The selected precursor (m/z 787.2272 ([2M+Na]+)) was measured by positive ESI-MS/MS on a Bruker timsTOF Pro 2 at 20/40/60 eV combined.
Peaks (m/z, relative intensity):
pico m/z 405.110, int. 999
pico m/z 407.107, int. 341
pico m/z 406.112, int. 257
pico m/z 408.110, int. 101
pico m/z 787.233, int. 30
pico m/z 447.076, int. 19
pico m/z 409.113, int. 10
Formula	C20H19ClN4O2
